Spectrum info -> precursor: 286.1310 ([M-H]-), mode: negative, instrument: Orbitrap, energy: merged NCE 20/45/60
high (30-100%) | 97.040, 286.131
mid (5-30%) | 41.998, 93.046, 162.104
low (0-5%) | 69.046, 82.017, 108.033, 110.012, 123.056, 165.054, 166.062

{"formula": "C14H17N5O2", "smiles": "Cn1c(C(=O)N2CCN(c3ccncc3)CC2)c[nH]c1=O"}
